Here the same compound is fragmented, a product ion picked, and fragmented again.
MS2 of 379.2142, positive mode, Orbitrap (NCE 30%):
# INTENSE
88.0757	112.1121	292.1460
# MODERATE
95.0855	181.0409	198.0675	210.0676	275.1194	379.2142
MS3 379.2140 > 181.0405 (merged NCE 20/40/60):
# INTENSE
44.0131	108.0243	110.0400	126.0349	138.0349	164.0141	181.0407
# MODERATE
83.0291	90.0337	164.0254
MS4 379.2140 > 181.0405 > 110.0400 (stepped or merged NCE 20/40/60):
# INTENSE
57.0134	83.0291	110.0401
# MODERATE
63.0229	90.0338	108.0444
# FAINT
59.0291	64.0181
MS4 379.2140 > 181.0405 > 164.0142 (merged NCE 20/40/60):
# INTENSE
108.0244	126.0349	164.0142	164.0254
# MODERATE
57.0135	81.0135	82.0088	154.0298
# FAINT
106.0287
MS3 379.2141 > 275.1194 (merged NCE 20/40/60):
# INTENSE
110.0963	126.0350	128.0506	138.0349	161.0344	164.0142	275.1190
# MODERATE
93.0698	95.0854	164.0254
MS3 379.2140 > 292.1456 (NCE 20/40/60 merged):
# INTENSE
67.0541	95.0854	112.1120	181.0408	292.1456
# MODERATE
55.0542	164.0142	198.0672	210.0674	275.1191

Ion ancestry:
C19H28FN4O3+ -(C11H22N2O)-> C8H6FN2O2+ -(C2HNO2)-> C6H5FN+
C19H28FN4O3+ -(C11H22N2O)-> C8H6FN2O2+ -(H3N)-> C8H3FNO2+
C19H28FN4O3+ -(C4H12N2O)-> C15H16FN2O2+
C19H28FN4O3+ -(C4H9NO)-> C15H19FN3O2+
{"adduct": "[M+H]+", "formula": "C19H27FN4O3", "smiles": "NC(=O)c1ccc(F)c(NC(=O)NCC2(N3CCOCC3)CCCCC2)c1"}
